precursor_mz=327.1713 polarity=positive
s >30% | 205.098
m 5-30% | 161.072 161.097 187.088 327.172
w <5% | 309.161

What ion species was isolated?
[M+H]+
Which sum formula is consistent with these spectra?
C19H22N2O3
Write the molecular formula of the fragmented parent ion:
C19H23N2O3+
Major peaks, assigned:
309.161 C19H21N2O2+, 205.098 C11H13N2O2+, 187.088 C11H11N2O+, 161.097 C11H13O+, 161.072 C9H9N2O+
Candidate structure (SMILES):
Cc1ccc(OCC(O)Cn2c(=O)n(C)c3ccccc32)c(C)c1
Compound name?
1-[3-(2,4-dimethylphenoxy)-2-hydroxypropyl]-3-methyl-2,3-dihydro-1H-1,3-benzodiazol-2-one
Instrument:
Bruker timsTOF Pro 2
Collision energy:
20 eV
Collision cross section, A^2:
178.6
